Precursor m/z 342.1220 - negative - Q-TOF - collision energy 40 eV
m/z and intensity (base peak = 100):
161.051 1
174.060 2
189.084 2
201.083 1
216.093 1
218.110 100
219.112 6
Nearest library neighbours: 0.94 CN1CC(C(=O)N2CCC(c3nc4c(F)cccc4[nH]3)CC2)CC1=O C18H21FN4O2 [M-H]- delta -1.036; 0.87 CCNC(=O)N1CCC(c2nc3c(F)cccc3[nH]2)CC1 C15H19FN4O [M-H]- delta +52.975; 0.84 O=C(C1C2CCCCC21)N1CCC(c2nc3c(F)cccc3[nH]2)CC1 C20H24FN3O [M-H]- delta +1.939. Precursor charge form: [M-H]-. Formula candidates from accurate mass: C11H20F3N5O2S (+0.9 ppm), C16H17N5O4 (+3.6 ppm), C16H17F4N3O (-4.4 ppm); 59 CHNOPSFCl formulas within 10 ppm. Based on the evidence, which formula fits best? C16H17F4N3O. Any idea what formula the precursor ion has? C16H16F4N3O-. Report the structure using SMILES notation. C1CC(c2nc3c(F)cccc3[nH]2)CCN1C(=O)CCC(F)(F)F. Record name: 4,4,4-trifluoro-1-[4-(4-fluoro-1H-1,3-benzodiazol-2-yl)piperidin-1-yl]butan-1-one.
